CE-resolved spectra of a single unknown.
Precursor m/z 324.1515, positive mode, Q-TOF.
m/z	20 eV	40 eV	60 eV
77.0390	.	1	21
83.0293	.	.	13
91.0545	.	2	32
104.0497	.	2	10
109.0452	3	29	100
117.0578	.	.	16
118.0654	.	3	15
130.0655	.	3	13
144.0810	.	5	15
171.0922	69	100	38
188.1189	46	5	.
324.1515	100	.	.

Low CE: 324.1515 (C19H19FN3O+) most intense. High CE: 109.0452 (C7H6F+) most intense.
1. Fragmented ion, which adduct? [M+H]+
2. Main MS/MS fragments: 171.0922 C11H11N2+, 117.0578 C8H7N+, 109.0452 C7H6F+, 104.0497 C7H6N+, 91.0545 C7H7+, 77.0390 C6H5+
3. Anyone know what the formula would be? C19H18FN3O
4. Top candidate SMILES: O=C(Cc1ccccc1F)NCCc1ccn(-c2ccccc2)n1
5. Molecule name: 2-(2-fluorophenyl)-N-[2-(1-phenyl-1H-pyrazol-3-yl)ethyl]acetamide
